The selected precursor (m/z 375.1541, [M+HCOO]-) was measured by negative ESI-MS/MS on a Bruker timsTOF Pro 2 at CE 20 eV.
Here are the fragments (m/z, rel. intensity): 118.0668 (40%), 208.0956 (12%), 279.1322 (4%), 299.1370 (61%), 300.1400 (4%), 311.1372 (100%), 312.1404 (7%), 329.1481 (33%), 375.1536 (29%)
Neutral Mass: 330.1555
Precursor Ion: C17H22F3N2O4-
Fragments: 329.1481 C16H20F3N2O2-, 311.1372 C16H18F3N2O-, 299.1370 C15H18F3N2O-
Neutral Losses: CH2O2 (formic acid from the adduct) to 329.1481
Formula: C16H21F3N2O2
Rdbe: 6
Smiles: O=C(NC1CCC(C(F)(F)F)CC1)NC(CO)c1ccccc1
Name: 1-[(1S)-2-hydroxy-1-phenylethyl]-3-[4-(trifluoromethyl)cyclohexyl]urea
